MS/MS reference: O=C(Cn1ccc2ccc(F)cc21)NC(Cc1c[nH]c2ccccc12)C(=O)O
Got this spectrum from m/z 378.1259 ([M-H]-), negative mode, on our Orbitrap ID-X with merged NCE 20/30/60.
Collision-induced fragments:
(378.123, 599) C21H17FN3O3-,(334.134, 215) C20H17FN3O-,(249.066, 333),(205.077, 93),(203.081, 999) C11H11N2O2-,(191.061, 255),(174.035, 46),(159.091, 173) C10H11N2-,(148.056, 205) C9H7FN-,(146.040, 61) C9H5FN-,(142.065, 129) C10H8N-,(134.040, 600) C8H5FN-,(116.050, 405) C8H6N-,(74.024, 223) C2H4NO2-,(72.008, 48) C2H2NO2-,(41.998, 278) CNO-
